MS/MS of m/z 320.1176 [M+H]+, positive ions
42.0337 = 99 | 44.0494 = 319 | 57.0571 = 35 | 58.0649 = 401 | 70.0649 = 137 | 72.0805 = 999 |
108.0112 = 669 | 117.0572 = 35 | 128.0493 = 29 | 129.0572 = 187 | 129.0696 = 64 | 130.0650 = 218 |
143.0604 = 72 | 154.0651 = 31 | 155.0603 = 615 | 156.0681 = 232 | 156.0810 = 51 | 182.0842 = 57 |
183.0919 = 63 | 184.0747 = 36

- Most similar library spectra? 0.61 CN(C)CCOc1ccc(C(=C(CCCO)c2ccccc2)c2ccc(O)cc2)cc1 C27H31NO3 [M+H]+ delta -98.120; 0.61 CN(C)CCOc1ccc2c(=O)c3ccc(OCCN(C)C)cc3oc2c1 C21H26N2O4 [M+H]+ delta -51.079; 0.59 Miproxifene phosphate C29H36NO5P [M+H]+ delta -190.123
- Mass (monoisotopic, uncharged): 319.1103
- Which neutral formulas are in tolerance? C14H17N5O2S (+0.1 ppm), C12H19FN3O4P (+1.9 ppm), C11H24ClFNO4P (-3.8 ppm); 28 CHNOPSFCl formulas within 5 ppm
- What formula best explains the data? C14H17N5O2S
- Can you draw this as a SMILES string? CN(C)S(=O)(=O)CCn1cc(-c2ccc3[nH]ccc3c2)nn1
- Which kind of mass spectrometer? Orbitrap ID-X
- Energy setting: 60% (normalized)
